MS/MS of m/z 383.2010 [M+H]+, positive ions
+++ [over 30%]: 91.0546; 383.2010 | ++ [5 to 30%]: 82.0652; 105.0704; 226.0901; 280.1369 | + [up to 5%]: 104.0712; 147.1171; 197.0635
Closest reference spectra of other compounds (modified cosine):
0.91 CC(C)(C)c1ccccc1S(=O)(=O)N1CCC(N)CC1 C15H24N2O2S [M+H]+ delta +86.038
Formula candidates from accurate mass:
C19H30N2O4S (+2.9 ppm), C19H30F4OS (-4.3 ppm), C21H31ClO4 (+6.9 ppm); 67 CHNOPSFCl formulas within 10 ppm
Suggest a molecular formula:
C19H30N2O4S
Major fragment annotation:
280.1369 C15H22NO2S+; 226.0901 C11H16NO2S+; 82.0652 C5H8N+
RDBE:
6
Translate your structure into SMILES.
CCN(CC(=O)O)C1CCN(S(=O)(=O)c2ccccc2C(C)(C)C)CC1
Which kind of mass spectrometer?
Bruker timsTOF Pro 2
Collision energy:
20/40/60 eV combined
CCS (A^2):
190.5
